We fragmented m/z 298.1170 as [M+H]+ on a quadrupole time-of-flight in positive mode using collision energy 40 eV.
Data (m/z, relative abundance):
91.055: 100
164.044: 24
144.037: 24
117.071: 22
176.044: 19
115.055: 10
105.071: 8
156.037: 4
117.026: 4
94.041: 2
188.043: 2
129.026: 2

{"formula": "C14H14F3N3O", "name": "3-phenyl-2-{[4-(trifluoromethyl)pyrimidin-2-yl]amino}propan-1-ol", "smiles": "OCC(Cc1ccccc1)Nc1nccc(C(F)(F)F)n1"}
